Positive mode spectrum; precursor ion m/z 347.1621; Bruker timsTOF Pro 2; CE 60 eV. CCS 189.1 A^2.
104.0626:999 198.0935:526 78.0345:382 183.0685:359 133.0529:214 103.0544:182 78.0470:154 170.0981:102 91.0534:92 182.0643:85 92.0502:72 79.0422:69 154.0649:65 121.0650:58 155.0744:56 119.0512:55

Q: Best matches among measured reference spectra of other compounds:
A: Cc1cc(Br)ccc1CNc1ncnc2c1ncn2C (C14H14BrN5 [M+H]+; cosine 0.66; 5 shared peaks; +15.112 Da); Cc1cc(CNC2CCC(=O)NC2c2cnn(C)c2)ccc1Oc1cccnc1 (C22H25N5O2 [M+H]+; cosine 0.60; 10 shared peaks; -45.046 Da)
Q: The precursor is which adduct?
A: [M+H]+
Q: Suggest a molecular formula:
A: C19H18N6O
Q: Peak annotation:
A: 198.0935 C13H12NO+, 104.0626 C8H8+, 78.0345 C5H4N+
Q: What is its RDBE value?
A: 14
Q: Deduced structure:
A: CC(Nc1ncnc2c1cnn2C)c1ccc(Oc2cccnc2)cc1
